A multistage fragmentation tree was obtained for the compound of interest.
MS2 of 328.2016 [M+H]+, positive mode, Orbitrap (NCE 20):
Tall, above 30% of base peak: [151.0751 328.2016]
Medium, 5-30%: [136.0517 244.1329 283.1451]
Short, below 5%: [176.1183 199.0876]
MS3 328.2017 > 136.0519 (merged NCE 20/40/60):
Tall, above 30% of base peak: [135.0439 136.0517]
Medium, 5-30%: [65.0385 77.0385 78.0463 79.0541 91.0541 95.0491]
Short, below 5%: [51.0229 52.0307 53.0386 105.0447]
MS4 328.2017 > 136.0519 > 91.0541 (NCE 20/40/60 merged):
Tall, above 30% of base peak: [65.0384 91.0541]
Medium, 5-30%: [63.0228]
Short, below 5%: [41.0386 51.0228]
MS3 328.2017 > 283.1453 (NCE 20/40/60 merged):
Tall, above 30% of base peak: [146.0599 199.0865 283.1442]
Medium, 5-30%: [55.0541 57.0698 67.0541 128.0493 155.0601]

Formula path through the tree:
C19H26N3O2+ -(C11H18N3)-> C8H8O2+ -(CHO2)-> C7H7+
C19H26N3O2+ -(C2H7N)-> C17H19N2O2+
- Deduce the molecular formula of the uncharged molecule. C19H25N3O2
- Top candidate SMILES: COc1cccc(CN2CCN(Cc3cccnc3)CC2)c1OC
